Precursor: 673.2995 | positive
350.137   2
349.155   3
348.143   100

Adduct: [2M+Na]+
Formula: C17H19N5O2
Groups: amide, methoxy, benzene ring, pyrazole
Smiles: Cc1cc(CC(=O)Nc2cc(-c3cccc(OC)c3)nn2C)n[nH]1
Name: N-[3-(3-methoxyphenyl)-1-methyl-1H-pyrazol-5-yl]-2-(5-methyl-1H-pyrazol-3-yl)acetamide
Instrument: Bruker timsTOF Pro 2
Collision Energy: 20 eV
Ccs: 243.8
